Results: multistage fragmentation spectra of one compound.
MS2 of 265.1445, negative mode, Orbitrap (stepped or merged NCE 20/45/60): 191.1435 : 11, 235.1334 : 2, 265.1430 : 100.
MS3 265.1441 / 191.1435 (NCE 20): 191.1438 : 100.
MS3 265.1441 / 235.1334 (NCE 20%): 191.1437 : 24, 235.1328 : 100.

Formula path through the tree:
C15H21O4-, minus C2H2O3 gives C13H19O-
C15H21O4-, minus CH2O gives C14H19O3-
1. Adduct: [M-H]-
2. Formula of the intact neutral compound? C15H22O4
3. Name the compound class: Prenol lipids / Diterpenoids
4. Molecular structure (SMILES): CC1C(=O)CC2C3CCC(C(=O)O)C12CC3(C)CO
